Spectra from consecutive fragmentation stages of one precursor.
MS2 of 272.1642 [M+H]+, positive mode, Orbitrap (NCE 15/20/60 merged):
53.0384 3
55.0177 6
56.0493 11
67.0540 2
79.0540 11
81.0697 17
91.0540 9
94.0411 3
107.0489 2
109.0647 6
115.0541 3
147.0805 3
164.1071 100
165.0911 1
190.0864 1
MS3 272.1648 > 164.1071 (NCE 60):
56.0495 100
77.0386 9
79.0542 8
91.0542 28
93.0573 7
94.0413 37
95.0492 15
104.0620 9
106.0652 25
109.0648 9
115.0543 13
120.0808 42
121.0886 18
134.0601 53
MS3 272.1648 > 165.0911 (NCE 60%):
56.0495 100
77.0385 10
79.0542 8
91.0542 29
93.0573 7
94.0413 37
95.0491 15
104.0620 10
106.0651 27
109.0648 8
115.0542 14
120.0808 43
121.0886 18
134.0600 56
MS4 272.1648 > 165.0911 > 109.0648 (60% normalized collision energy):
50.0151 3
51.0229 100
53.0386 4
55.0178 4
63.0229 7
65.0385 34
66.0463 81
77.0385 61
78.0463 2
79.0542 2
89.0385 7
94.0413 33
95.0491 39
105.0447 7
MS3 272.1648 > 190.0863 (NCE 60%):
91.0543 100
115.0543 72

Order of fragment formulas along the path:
C17H22NO2+ -(C7H8O)-> C10H14NO+
C17H22NO2+ -(C6H10)-> C11H12NO2+
Q: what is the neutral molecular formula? C17H21NO2. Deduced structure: c1(C2(NC(=O)C3CC3C3CC3)CC2)ccc(OC)cc1.
